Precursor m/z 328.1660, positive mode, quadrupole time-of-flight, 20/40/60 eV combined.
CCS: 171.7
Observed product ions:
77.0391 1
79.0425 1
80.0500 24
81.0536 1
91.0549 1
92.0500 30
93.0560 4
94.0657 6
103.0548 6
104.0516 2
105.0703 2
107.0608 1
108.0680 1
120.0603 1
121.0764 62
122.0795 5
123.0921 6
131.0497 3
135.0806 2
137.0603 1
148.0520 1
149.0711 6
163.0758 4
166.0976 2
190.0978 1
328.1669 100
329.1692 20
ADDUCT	[M+H]+
PRECURSOR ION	C18H22N3O3+
FRAGMENTS	149.0711 C8H9N2O+; 121.0764 C7H9N2+; 94.0657 C6H8N+; 92.0500 C6H6N+; 80.0500 C5H6N+
FORMULA	C18H21N3O3
SMILES	c1cc2c(c(OC)c1)OCC(NC(=O)N(C)Cc1ccncc1)C2
